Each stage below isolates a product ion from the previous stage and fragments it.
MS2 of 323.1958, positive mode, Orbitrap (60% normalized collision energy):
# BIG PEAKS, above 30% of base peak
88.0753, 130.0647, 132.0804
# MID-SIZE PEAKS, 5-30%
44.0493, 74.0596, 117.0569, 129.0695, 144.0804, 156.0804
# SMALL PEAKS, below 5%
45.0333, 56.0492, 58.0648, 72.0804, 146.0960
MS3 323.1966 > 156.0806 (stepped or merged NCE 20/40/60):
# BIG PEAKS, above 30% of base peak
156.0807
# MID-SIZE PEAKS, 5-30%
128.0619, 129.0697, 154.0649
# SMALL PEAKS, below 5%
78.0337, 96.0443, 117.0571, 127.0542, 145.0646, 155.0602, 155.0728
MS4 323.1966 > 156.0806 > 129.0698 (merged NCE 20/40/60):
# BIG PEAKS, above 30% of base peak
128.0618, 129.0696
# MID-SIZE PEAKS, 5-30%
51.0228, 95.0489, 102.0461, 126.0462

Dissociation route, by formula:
C17H27N2O4+ -(C6H17NO4)-> C11H10N+ -(CHN)-> C10H9+
Q: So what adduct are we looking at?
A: [M+H]+
Q: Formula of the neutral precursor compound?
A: C17H26N2O4
Q: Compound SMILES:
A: COCC(O)CN(CCO)CC(O)Cn1ccc2ccccc21
Q: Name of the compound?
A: 1-[(2-HYDROXY-3-METHOXYPROPYL)(2-HYDROXYETHYL)AMINO]-3-(1H-INDOL-1-YL)PROPAN-2-OL
